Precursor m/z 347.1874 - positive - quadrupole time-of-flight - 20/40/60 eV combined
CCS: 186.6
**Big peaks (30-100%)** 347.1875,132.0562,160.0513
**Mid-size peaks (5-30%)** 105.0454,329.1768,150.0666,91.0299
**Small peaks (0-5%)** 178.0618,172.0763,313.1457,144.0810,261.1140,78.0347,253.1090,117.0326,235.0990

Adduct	[M+H]+
Neutral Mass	346.1794
Precursor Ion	C21H23N4O+
Fragments	329.1768 C21H21N4+; 160.0513 C8H6N3O+; 132.0562 C7H6N3+
Neutral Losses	H2O (water) to 329.1768
Formula	C21H22N4O
Rdbe	13
Groups	amide, benzene ring, pyridine, imidazole
Smiles	c12ccccc1C1(C)CCCCC1N2C(=O)c1ccnc2c1ncn2C
Name	(4aS,9aS)-4a-methyl-9-{3-methyl-3H-imidazo[4,5-b]pyridine-7-carbonyl}-2,3,4,4a,9,9a-hexahydro-1H-carbazole
